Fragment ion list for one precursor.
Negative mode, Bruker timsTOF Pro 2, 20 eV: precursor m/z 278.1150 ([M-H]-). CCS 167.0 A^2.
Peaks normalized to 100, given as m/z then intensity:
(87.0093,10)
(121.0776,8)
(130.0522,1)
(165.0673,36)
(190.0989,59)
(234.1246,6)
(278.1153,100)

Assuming [M-H]-, what neutral mass results? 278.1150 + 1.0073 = 279.1223 Da.
With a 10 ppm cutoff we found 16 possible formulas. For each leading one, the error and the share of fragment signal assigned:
C13H17N3O4 +1.3 ppm, 99%
C8H18ClN7O2 +4.4 ppm, 61%
C11H14FN7O -7.6 ppm, 56%
Formula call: C13H17N3O4 | +1.3 ppm | RDBE 7
Can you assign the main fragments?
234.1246 C12H16N3O2-, loss of carbon dioxide (CO2)
190.0989 C10H12N3O-, loss of C3H4O3
165.0673 C8H9N2O2-, loss of C5H7NO2
121.0776 C7H9N2-, loss of C6H7NO4
87.0093 C3H3O3-, loss of C10H13N3O
Annotated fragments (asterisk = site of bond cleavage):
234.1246 *C1CN(C(=O)c2n[nH]c3c2CCCC3)CCO1
121.0776 *c1n[nH]c2c1CCCC2
Candidate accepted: O=C(O)C1CN(C(=O)c2n[nH]c3c2CCCC3)CCO1, C13H17N3O4.
